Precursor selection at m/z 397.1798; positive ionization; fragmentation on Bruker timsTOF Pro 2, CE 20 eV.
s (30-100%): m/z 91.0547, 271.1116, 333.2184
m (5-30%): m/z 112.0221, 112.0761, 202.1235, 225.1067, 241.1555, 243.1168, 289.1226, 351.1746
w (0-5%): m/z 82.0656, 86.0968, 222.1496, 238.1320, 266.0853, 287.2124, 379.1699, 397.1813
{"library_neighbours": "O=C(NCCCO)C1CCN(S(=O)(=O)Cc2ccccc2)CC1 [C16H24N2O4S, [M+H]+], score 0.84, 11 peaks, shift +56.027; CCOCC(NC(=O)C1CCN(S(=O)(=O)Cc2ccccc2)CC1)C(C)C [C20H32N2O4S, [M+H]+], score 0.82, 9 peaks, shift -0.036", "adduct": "[M+H]+", "neutral_mass": "396.1719", "candidate_formulas": "C19H28N2O5S (+1.6 ppm), C14H29ClN6O3S (+3.8 ppm), C12H22F6N6O2 (+4.2 ppm), C14H26F2N6O3S (-7.6 ppm), C17H27F3N2O3S (+7.8 ppm); 109 CHNOPSFCl formulas within 10 ppm", "formula": "C19H28N2O5S", "neutral_losses": "CH2O2 (formic acid (or H2O + CO)) to 351.1746", "smiles": "CCC(C)C(NC(=O)C1CCN(S(=O)(=O)Cc2ccccc2)CC1)C(=O)O"}
